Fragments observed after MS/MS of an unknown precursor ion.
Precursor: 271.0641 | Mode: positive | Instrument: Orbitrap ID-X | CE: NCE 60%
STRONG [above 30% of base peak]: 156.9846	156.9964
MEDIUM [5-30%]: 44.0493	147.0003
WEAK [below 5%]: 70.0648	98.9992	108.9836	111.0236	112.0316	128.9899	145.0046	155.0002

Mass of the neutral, [M+H]+ basis: 271.0641 - 1.0073 = 270.0568 Da
Even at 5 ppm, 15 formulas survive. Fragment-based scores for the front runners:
C11H12FN2O3P -0.5 ppm, 100%
C12H12ClFN2O2 -1.1 ppm, 100%
C7H13Cl2FN6 +2.0 ppm, 71%
C7H9F3N4O4 -2.8 ppm, 99%
Both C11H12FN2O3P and C12H12ClFN2O2 rationalize the MS/MS pattern to the same extent, and the correct formula is C12H12ClFN2O2 (-1.1 ppm, RDBE 7).
Fragment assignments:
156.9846 C7H3ClFO+, loss of C5H10N2O
128.9899 C6H3ClF+, loss of C6H10N2O2
44.0493 C2H6N+, loss of C10H7ClFNO2
For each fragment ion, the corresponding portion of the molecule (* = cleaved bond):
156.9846 *C(=O)c1cccc(F)c1Cl
128.9899 *c1cccc(F)c1Cl
Match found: C12H12ClFN2O2 / O=C1CN(C(=O)c2cccc(F)c2Cl)CCCN1
